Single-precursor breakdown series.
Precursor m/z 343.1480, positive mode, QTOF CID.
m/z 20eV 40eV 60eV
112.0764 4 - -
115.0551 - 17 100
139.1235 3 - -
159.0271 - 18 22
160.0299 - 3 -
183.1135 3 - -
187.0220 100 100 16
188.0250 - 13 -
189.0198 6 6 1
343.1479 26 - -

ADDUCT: [M+H]+
FRAGMENTS: 187.0220 C11H7OS+; 159.0271 C10H7S+
FORMULA: C19H22N2O2S
SMILES: CCNC(=O)C1CCN(C(=O)c2sccc2-c2ccccc2)CC1
NAME: N-ethyl-1-(3-phenylthiophene-2-carbonyl)piperidine-4-carboxamide
